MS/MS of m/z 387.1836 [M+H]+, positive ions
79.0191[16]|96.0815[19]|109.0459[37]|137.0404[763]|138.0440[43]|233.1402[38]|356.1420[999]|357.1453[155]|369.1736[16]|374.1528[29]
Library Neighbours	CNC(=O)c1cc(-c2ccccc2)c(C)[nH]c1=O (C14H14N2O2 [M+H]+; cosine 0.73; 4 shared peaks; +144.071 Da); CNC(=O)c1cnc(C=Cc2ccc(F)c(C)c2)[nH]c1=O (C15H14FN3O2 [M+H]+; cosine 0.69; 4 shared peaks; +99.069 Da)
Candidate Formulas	C20H23FN4O3 (+2.3 ppm), C21H32Cl2O2 (-4.2 ppm), C16H26N4O7 (-9.9 ppm); 94 CHNOPSFCl formulas within 10 ppm
Formula	C20H23FN4O3
Groups	amide, benzene ring, piperidine, pyrazole, aryl fluoride
Smiles	CNC(=O)c1cc2n(n1)CC1(CCN(C(=O)c3cc(C)ccc3F)CC1)OC2
Instrument	Bruker timsTOF Pro 2
Collision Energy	40 eV
Ccs	201.4
